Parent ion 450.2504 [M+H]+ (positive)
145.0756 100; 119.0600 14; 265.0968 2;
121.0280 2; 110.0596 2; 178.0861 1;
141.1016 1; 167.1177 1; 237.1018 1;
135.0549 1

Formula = C25H31N5O3
Fragments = 145.0756 C9H9N2+, 119.0600 C7H7N2+
Smiles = Cc1ccc2nc(COc3ccccc3C(=O)NCCCN3CCCC(C(N)=O)C3)cn2c1
Instrument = Orbitrap ID-X
Collision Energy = NCE 60
